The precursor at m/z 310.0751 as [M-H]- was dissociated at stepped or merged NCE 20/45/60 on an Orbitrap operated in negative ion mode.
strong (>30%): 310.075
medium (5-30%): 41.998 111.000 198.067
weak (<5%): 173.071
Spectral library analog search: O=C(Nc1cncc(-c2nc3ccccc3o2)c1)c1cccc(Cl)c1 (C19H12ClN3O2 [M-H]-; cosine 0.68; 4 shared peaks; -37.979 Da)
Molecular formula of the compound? C17H14ClN3O
Ion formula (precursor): C17H13ClN3O-
Which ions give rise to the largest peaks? 198.067 C11H8N3O-; 111.000 C6H4Cl-; 41.998 CNO-
Signature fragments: 41.998 = cyanate
Sum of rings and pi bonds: 12
What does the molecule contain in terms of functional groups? amide; benzene ring; aryl chloride
Compound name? 4-chloro-N-(2,3-dimethyl-6-quinoxalinyl)benzamide
Structural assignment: Cc1nc2ccc(NC(=O)c3ccc(Cl)cc3)cc2nc1C
